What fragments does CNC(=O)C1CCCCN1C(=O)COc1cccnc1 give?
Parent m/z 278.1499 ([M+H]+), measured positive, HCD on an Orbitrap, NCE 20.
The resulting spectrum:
30-100% | 219.1128 / 247.1078
5-30% | 183.1129 / 278.1503
0-5% | 84.0806 / 96.0442
